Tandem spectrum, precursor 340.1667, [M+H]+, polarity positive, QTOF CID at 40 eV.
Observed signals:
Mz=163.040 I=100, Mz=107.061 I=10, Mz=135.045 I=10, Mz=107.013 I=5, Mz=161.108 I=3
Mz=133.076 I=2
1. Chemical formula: C19H21N3O3
2. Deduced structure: O=C(NC1CCN(c2ccccn2)CC1)c1ccc2c(c1)OCCO2
